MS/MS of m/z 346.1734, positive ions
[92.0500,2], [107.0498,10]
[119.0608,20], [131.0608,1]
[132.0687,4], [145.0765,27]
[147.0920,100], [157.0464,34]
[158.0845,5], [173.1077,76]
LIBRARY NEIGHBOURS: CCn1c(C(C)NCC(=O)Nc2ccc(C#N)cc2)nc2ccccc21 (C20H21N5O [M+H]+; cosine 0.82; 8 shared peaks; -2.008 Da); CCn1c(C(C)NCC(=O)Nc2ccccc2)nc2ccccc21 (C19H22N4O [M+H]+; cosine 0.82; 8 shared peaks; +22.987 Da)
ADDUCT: [M+H]+
FORMULA: C19H21F2N3O
FRAGMENTS: 173.1077 C11H13N2+; 157.0464 C8H7F2O+; 147.0920 C9H11N2+
DIAGNOSTIC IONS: 107.0498 = hydroxybenzyl
NAME: {[4-(difluoromethoxy)phenyl]methyl}[1-(1-ethyl-1H-1,3-benzodiazol-2-yl)ethyl]amine
SMILES: CCn1c(C(C)NCc2ccc(OC(F)F)cc2)nc2ccccc21
INSTRUMENT: Bruker timsTOF Pro 2
COLLISION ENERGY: 40 eV
CCS: 171.6
